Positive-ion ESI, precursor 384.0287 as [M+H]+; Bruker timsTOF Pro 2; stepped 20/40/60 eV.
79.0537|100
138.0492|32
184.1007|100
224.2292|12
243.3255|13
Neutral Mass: 383.0221
Formula: C12H12F3N3O4S2
Smiles: S(=O)(=O)(Nc1cnn(CC)c1C(F)(F)F)c1cc(C(=O)O)sc1C
